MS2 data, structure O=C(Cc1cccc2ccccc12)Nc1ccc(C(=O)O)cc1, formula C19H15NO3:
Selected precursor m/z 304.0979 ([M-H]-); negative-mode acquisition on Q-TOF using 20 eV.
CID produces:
+++ [>30%]: [162.020 [C8H4NO3-] / 260.109 [C18H14NO-] / 141.071 [C11H9-] / 304.099 [C19H14NO3-]]
++ [5-30%]: [118.031 [C7H4NO-] / 167.051 [C12H7O-]]
